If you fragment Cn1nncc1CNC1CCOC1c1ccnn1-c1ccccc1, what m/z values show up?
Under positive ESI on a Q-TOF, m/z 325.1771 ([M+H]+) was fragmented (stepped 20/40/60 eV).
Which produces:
strong (>30%): 157.077 [C10H9N2+] 325.177 [C17H21N6O+]
medium (5-30%): 84.057 [C3H6N3+] 117.059 130.066 145.077 [C9H9N2+] 156.071 [C10H8N2+] 167.073 [C12H9N+] 168.080 [C12H10N+] 175.087 [C10H11N2O+] 183.090 195.092 [C13H11N2+] 210.103 [C13H12N3+] 212.119 [C13H14N3+] 213.104 [C13H13N2O+] 227.118 [C14H15N2O+] 242.130 [C14H16N3O+] 267.161 297.172
weak (<5%): 198.104 [C12H12N3+]
